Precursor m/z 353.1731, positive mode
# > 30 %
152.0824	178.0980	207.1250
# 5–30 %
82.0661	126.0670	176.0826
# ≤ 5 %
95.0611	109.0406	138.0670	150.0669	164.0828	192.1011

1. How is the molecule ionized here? [M+H]+
2. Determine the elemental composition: C18H20N6O2
3. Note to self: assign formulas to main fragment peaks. 207.1250 C10H15N4O+; 178.0980 C9H12N3O+; 176.0826 C9H10N3O+; 152.0824 C7H10N3O+; 150.0669 C7H8N3O+; 126.0670 C5H8N3O+; 82.0661 C5H8N+
4. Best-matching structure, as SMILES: n1ccc(OC)nc1N1CCN(Cc2nc3ccccc3c(=O)[nH]2)CC1
5. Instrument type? Bruker timsTOF Pro 2
6. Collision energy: 40 eV
7. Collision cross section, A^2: 186.8
